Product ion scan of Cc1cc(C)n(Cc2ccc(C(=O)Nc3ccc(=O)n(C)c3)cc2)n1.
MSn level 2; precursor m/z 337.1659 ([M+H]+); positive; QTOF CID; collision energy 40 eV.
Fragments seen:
strong (>30%): 118.042 123.056 [C6H7N2O+]
medium (5-30%): 82.030 90.047 [C7H6+] 119.050 [C8H7O+] 213.103 [C13H13N2O+]
weak (<5%): 89.040 [C7H5+] 95.061 [C5H7N2+] 182.061 [C12H8NO+] 241.098 [C14H13N2O2+]
